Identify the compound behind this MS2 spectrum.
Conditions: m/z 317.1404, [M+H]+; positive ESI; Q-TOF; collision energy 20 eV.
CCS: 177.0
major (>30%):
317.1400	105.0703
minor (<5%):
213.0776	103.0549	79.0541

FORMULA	C19H16N4O
SMILES	N#Cc1cccc(C(=O)Nc2ccnn2CCc2ccccc2)c1
